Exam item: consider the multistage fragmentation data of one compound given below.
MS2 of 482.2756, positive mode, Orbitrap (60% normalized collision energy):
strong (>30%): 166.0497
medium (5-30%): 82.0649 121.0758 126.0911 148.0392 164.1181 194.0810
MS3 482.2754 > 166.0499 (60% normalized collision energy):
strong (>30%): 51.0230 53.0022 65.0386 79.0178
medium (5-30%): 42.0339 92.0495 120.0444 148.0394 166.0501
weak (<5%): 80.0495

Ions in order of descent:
C26H36N5O4+ -(C18H28N4O)-> C8H8NO3+
adduct: [M+H]+
formula: C26H35N5O4
smiles: CCOC(=O)c1[nH]c(C)c(C(=O)N2CCC(CC(=O)N3CCN(c4ccccn4)CC3)CC2)c1C
